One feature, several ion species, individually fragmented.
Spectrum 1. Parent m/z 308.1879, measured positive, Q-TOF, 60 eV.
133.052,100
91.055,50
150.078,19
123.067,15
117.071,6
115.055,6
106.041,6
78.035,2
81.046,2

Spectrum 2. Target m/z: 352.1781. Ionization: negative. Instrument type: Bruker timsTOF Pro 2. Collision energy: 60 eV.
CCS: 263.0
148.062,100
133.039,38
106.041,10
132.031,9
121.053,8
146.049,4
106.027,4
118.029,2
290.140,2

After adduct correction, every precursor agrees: 307.1806 from 308.1879 as [M+H]+; 307.1799 from 352.1781 as [M+HCOO]-.
{"formula": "C18H21N5", "fragments": "from the [M+H]+ precursor, 150.078 C6H8N5+; 133.052 C6H5N4+; 117.071 C9H9+; 115.055 C9H7+; 91.055 C7H7+", "smiles": "c12cn(C)nc1ncnc2NC1CCCC(c2ccccc2)C1"}
